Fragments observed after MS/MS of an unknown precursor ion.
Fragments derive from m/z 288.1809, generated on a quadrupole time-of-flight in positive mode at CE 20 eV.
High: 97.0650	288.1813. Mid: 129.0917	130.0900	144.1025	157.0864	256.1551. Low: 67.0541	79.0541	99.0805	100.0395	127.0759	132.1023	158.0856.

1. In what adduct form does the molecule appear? [M+H]+
2. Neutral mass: 287.1733
3. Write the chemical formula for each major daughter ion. 256.1551 C13H22NO4+; 129.0917 C7H13O2+; 97.0650 C6H9O+
4. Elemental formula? C14H25NO5
5. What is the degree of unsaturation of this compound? 3
6. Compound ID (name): (3R,4S)-3,4-dimethoxy-1-[4-(methoxymethyl)oxane-4-carbonyl]pyrrolidine
7. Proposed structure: COCC1(C(=O)N2CC(OC)C(OC)C2)CCOCC1
